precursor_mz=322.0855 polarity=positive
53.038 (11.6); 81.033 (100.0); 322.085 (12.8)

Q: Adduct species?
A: [M+H]+
Q: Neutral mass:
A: 321.0783
Q: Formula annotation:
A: C14H15N3O4S
Q: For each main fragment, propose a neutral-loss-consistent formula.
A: 81.033 C5H5O+; 53.038 C4H5+
Q: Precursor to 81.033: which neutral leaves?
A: C9H11N3O3S
Q: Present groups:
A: amide, sulfone, pyrrolidine, furan
Q: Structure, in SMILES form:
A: o1cccc1CS(=O)(=O)C1CCN(C(=O)c2cnccn2)C1
Q: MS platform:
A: Orbitrap ID-X
Q: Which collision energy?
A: NCE 15/20/60 merged
